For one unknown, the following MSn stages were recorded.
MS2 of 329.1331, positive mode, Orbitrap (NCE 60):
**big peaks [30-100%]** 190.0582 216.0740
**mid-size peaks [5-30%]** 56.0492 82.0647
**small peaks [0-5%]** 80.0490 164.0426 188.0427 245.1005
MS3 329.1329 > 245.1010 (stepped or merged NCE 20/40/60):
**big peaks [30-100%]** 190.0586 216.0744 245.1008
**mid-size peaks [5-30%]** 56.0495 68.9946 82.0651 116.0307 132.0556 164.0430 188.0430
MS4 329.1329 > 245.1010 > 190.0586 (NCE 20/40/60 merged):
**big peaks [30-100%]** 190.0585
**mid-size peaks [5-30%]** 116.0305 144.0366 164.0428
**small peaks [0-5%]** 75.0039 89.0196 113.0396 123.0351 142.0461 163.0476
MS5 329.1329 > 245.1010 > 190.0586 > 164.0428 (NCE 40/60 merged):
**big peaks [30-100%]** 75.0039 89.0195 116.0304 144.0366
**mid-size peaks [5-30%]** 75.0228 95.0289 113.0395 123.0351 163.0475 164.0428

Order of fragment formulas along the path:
C13H16F3N6O+ -(C3H4N2O)-> C10H12F3N4+ -(C3H5N)-> C7H7F3N3+ -(C2H2)-> C5H5F3N3+
Precursor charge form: [M+H]+. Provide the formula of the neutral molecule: C13H15F3N6O. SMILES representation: Cc1nnc(CN2CCN(c3ccc(C(F)(F)F)nn3)CC2)o1.
